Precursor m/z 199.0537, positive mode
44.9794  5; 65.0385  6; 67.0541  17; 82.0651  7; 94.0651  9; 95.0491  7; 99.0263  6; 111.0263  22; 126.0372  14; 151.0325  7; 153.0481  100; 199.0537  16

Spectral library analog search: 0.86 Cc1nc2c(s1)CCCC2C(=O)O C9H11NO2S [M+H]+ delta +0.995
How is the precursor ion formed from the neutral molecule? [M+H]+
Formula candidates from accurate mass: C8H10N2O2S (+0.6 ppm), C6H4F2N6 (-0.6 ppm), C8H7F5 (-1.9 ppm), C7H12ClFO3 (+2.6 ppm); 6 CHNOPSFCl formulas within 5 ppm
Molecular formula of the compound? C8H10N2O2S
What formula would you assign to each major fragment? 153.0481 C7H9N2S+; 126.0372 C6H8NS+; 67.0541 C5H7+
Suggested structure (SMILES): c12nc(N)sc1CCCC2C(=O)O
Instrument: Orbitrap ID-X, MSn scans merged into one pseudo-MS2
Collision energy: NCE 20/30/40/60 merged
